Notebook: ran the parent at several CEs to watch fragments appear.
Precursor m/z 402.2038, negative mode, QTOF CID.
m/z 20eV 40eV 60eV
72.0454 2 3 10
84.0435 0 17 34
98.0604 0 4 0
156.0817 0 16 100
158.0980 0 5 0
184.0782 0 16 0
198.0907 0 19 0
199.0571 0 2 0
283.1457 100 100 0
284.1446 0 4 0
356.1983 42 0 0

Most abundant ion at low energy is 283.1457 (C17H19N2O2-); at high energy it is 156.0817 (C11H10N-).
Q: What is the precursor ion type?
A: [M+HCOO]-
Q: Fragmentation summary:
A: 356.1983 C20H26N3O3-; 283.1457 C17H19N2O2-; 198.0907 C13H12NO-; 184.0782 C12H10NO-; 156.0817 C11H10N-; 84.0435 C4H6NO-; 72.0454 C3H6NO-
Q: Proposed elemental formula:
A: C20H27N3O3
Q: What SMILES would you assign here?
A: CNC(=O)CC1(O)CCCN(C(=O)CCc2cn(C)c3ccccc23)C1
Q: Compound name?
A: 2-{3-hydroxy-1-[3-(1-methyl-1H-indol-3-yl)propanoyl]piperidin-3-yl}-N-methylacetamide
